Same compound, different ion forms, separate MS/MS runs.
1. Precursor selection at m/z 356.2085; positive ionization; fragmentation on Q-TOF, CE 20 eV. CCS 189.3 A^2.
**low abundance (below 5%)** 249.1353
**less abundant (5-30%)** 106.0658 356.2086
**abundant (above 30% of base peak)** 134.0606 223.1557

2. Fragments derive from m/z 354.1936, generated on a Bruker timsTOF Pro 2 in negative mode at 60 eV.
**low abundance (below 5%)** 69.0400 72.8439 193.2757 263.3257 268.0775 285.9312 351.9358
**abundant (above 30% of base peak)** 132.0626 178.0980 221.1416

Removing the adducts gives 355.2012 from 356.2085 as [M+H]+; 355.2009 from 354.1936 as [M-H]-.
1. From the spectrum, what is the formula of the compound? C19H25N5O2
2. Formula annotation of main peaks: from the [M-H]- precursor, 221.1416 C11H17N4O-; 178.0980 C9H12N3O-
3. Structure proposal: COCc1n[nH]c(C2CN(C(=O)c3cc[nH]c3C3CC3)CC2C2CC2)n1
